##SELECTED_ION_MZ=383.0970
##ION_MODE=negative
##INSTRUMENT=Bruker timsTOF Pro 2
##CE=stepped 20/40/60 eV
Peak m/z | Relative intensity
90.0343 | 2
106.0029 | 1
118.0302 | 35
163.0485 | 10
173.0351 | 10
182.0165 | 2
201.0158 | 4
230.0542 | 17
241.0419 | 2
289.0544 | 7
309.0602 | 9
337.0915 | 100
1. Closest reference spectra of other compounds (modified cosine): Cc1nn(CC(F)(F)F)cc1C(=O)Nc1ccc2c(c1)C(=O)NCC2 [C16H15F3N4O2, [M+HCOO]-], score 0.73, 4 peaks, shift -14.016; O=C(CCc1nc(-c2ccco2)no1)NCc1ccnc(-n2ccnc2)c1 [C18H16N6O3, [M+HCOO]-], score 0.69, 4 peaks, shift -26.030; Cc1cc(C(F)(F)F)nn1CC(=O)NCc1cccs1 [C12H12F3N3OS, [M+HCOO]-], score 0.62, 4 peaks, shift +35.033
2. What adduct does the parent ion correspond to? [M+HCOO]-
3. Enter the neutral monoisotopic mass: 338.0991
4. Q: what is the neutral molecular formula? C15H13F3N4O2
5. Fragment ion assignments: 337.0915 C15H12F3N4O2-; 309.0602 C13H8F3N4O2-; 289.0544 C13H7F2N4O2-; 173.0351 C9H5N2O2-; 163.0485 C6H6F3N2-; 118.0302 C7H4NO-
6. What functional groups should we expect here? amide; benzene ring; pyrazole; trifluoromethyl
7. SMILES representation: CCn1cc(C(=O)NCc2nc3ccccc3o2)c(C(F)(F)F)n1
